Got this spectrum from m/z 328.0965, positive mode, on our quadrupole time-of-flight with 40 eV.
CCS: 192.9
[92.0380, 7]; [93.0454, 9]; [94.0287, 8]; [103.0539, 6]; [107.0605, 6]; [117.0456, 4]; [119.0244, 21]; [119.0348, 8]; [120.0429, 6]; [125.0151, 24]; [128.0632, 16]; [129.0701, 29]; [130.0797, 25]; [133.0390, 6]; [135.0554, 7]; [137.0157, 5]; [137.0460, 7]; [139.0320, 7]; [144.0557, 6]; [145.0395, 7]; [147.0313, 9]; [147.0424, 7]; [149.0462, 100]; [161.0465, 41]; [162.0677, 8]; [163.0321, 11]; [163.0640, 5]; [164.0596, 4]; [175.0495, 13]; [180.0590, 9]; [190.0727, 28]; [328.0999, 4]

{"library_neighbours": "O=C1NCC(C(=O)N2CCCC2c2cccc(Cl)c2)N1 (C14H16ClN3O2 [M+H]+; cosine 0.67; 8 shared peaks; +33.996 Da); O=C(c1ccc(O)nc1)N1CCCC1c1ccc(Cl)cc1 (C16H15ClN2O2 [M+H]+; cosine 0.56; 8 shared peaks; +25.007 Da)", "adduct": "[M+H]+", "neutral_mass": "327.0887", "formula": "C16H14ClN5O", "precursor_ion": "C16H15ClN5O+", "fragments": "161.0465 C7H5N4O+, 149.0462 C6H5N4O+, 129.0701 C10H9+", "smiles": "Clc1ccc(C2CC(NC(=O)c3cnc4[nH]nnc4c3)C2)cc1", "name": "N-[(1r,3r)-3-(4-chlorophenyl)cyclobutyl]-3H-[1,2,3]triazolo[4,5-b]pyridine-6-carboxamide"}
